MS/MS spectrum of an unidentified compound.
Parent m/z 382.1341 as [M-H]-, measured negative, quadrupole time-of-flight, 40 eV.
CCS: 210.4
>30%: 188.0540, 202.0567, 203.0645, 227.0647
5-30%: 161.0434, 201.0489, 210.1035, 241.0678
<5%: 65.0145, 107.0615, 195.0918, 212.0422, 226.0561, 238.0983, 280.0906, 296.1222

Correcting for [M-H]-, the parent compound comes out at 382.1341 + 1.0073 = 383.1414 Da.
Mass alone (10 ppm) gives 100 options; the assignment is C19H21N5O2S, error -0.6 ppm, RDBE 12.
Can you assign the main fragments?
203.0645 C11H11N2S-, loss of C8H9N3O2
202.0567 C11H10N2S-, loss of C8H10N3O2
201.0489 C11H9N2S-, loss of C8H11N3O2
188.0540 C11H10NS-, loss of C8H10N4O2
107.0615 C6H7N2-, loss of C13H13N3O2S
Correct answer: Cc1ccc(-c2csc(NC(=O)c3cn(CC4(C)COC4)nn3)n2)cc1C with formula C19H21N5O2S
